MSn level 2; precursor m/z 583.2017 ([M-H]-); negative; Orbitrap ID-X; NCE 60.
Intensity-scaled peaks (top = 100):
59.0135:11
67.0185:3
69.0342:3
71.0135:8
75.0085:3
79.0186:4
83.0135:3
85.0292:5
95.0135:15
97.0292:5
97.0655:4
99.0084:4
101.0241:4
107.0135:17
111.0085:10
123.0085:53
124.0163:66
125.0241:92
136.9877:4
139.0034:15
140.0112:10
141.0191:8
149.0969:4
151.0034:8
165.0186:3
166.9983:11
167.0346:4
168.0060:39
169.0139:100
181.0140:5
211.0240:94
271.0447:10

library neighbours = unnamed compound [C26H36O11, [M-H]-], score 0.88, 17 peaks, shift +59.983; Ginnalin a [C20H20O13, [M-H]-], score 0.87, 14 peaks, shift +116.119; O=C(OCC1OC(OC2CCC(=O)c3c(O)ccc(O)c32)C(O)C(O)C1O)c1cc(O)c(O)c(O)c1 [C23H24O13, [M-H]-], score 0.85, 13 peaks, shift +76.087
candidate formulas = C15H38FN10O7PS2 (+0.3 ppm), C26H40Cl2F6OS (+1.5 ppm), C27H36O14 (-2.6 ppm), C21H41Cl2F2N4O6P (-3.3 ppm); 337 CHNOPSFCl formulas within 5 ppm
formula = C27H36O14
fragments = 211.0240 C9H7O6-, 169.0139 C7H5O5-, 125.0241 C6H5O3-
smiles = CC(C)(O)C=C1C(=O)C(C)(C)C(=O)C(C)(C)C1(O)OC1OC(COC(=O)c2cc(O)c(O)c(O)c2)C(O)C(O)C1O
